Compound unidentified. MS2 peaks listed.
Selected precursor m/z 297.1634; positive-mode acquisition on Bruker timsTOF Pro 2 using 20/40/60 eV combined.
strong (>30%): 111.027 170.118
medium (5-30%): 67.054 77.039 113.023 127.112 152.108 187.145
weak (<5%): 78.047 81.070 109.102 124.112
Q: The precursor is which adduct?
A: [M+H]+
Q: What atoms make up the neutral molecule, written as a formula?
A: C15H24N2O2S
Q: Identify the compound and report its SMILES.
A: Cc1ccc(CNC(=O)NCCCC2CCCCO2)s1
